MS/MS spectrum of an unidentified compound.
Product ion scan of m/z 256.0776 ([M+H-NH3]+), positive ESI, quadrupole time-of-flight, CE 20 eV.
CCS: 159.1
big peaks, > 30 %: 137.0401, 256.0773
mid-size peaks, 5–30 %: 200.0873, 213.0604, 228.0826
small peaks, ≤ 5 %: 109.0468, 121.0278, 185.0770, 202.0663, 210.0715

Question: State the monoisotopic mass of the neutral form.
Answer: 272.0961
Question: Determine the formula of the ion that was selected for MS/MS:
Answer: C15H11FNO2+
Question: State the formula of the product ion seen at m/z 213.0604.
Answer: C13H8FNO+
Question: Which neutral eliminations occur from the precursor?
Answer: CO (carbon monoxide) to 228.0826
Question: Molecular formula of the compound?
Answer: C15H13FN2O2
Question: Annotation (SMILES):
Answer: C(N)(=O)c1cccc(NC(=O)c2cccc(F)c2C)c1
